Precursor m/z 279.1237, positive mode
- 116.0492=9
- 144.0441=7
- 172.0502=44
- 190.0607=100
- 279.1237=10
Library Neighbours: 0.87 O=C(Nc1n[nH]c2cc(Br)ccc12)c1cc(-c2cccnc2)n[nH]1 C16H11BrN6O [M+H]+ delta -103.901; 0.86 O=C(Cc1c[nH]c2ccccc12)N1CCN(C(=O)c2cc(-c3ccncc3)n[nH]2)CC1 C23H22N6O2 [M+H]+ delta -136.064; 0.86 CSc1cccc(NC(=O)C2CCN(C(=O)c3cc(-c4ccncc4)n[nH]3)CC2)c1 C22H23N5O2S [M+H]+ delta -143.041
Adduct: [M+H]+
Neutral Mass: 278.1168
Formula: C16H14N4O
Precursor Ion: C16H15N4O+
Smiles: O=C(NCc1ccccc1)c1cc(-c2ccncc2)n[nH]1
Instrument: Orbitrap ID-X
Collision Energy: 30% (normalized)
